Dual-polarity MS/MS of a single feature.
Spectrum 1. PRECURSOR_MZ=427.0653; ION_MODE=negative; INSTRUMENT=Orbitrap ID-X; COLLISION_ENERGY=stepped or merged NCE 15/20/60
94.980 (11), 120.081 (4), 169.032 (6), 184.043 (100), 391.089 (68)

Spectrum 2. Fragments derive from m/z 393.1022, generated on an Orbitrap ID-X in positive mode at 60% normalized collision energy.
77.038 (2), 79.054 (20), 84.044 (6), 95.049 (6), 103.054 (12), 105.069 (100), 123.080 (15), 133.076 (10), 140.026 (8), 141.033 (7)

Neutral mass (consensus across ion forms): 392.0959 from 427.0653 as [M+Cl]-; 392.0949 from 393.1022 as [M+H]+
Q: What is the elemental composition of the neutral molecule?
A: C19H21ClN2O3S
Q: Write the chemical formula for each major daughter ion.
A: from the [M+Cl]- precursor, 391.089 C19H20ClN2O3S-, 120.081 C8H10N-
Q: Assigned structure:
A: c1cc(N2CC(CNS(=O)(=O)c3ccc(C)cc3C)CC2=O)ccc1Cl
